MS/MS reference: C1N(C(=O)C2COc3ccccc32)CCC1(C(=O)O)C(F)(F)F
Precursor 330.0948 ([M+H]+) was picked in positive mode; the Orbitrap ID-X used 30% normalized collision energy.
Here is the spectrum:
91.0541 7 C7H7+
119.0490 100 C8H7O+
146.0410 3 C6H6F2NO+
166.0473 5 C6H7F3NO+
184.0579 37 C6H9F3NO2+
330.0944 5 C15H15F3NO4+
